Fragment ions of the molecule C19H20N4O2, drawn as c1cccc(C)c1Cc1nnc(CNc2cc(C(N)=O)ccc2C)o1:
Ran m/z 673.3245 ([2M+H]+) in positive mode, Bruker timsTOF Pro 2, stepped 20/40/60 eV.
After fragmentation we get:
|m/z|intensità (%)|assegnazione|
|---:|---:|---:|
|86.0601|9||
|143.0609|2|C9H7N2+|
|144.0449|4|C9H6NO+|
|163.0876|5|C9H11N2O+|
|171.0560|6|C10H7N2O+|
|320.1398|100|C19H18N3O2+|
|337.1659|63|C19H21N4O2+|
